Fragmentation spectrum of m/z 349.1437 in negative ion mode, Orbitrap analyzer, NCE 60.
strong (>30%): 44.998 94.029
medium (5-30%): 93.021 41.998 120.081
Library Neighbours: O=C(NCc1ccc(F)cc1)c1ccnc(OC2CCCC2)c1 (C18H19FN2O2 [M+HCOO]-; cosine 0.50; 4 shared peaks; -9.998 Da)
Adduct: [M+Cl]-
Neutral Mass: 314.1743
Candidate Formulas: C17H22N4O2 (+0.1 ppm), C17H30OS2 (+1.6 ppm), C12H22F4N4O (+4.2 ppm); 15 CHNOPSFCl formulas within 5 ppm
Formula: C17H22N4O2
Smiles: Cc1ccc(NC(=O)Nc2cnn(C3CCOCC3)c2)cc1C
